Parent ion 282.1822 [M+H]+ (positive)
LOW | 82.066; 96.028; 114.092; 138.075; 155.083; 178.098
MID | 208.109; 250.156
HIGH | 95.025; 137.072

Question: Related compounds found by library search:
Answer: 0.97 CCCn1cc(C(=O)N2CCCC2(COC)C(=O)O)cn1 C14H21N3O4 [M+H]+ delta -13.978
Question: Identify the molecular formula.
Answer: C14H23N3O3
Question: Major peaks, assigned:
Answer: 250.156 C13H20N3O2+; 208.109 C10H14N3O2+; 137.072 C7H9N2O+; 114.092 C6H12NO+; 95.025 C4H3N2O+
Question: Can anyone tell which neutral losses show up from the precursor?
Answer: CH4O (methanol) to 250.156
Question: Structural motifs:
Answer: amide; methoxy; pyrrolidine; imidazole
Question: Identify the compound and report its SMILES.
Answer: COCC1CC(OC)CN1C(=O)c1cn(C(C)C)cn1
Question: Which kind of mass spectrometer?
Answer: Bruker timsTOF Pro 2
Question: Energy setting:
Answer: 40 eV
Question: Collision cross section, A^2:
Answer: 167.2
